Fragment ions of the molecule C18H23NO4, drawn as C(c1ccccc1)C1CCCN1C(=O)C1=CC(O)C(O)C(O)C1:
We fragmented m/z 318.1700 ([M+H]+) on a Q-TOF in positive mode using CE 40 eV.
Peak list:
mz	rel_int
91.054	1000
160.113	836
121.029	835
139.040	461
188.108	452
93.034	424
117.070	412
83.049	348
162.128	334
145.102	290
111.045	281
170.097	130
Ion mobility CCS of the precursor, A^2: 174.3
